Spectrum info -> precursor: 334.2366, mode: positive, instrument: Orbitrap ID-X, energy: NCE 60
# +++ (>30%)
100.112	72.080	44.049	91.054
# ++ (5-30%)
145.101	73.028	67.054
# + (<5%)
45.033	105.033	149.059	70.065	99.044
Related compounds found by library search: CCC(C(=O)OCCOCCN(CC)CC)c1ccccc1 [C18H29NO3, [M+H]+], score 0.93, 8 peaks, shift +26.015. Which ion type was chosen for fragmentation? [M+H]+. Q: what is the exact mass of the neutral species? 333.2304. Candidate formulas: C18H33F2NS (-2.6 ppm), C20H31NO3 (-3.2 ppm), C16H27N7O (+4.8 ppm); 7 CHNOPSFCl formulas within 5 ppm. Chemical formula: C20H31NO3. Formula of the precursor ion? C20H32NO3+. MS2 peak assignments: 100.112 C6H14N+; 72.080 C4H10N+; 44.049 C2H6N+. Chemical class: Benzenoids > Benzene and substituted derivatives. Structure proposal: CCN(CC)CCOCCOC(=O)C1(c2ccccc2)CCCC1. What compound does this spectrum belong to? carbetapentane.
